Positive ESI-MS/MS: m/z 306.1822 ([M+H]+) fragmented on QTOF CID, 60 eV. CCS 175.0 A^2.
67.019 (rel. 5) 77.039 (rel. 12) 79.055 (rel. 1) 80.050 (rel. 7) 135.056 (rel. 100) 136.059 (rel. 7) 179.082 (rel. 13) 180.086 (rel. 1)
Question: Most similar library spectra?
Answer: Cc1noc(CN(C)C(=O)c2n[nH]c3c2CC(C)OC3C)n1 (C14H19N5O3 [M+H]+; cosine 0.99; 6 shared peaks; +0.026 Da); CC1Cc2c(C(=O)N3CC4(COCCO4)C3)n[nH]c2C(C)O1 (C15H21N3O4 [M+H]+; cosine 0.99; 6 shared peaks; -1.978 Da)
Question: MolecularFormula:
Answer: C16H23N3O3
Question: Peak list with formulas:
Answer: 179.082 C9H11N2O2+, 135.056 C7H7N2O+, 77.039 C6H5+
Question: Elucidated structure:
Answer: CC1Cc2c(C(=O)N3CC4(CCCCO4)C3)n[nH]c2C(C)O1
Question: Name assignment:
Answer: rac-2-[(5R,7S)-5,7-dimethyl-1H,4H,5H,7H-pyrano[3,4-c]pyrazole-3-carbonyl]-5-oxa-2-azaspiro[3.5]nonane
